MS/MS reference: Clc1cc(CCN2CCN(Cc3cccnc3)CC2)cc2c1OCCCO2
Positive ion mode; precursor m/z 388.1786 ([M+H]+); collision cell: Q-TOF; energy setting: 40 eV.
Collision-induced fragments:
mz <- c(92.0501, 99.0922, 147.0913, 153.0108, 169.0056, 183.0214, 190.1342, 211.0525)
ab <- c(15, 44, 36, 15, 13, 46, 100, 95)
ion <- c("C6H6N+", "C5H11N2+", "C9H11N2+", "C8H6ClO+", "C8H6ClO2+", "C9H8ClO2+", "C11H16N3+", "C11H12ClO2+")
Collision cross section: 196.2
